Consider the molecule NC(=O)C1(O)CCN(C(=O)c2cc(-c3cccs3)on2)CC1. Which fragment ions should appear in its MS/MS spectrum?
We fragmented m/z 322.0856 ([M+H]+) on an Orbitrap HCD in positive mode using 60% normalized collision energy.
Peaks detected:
m/z,相対強度
55.0540,224
83.0488,243
96.0441,175
97.0103,190
98.0597,398
110.9896,645
122.0056,203
196.0063,999
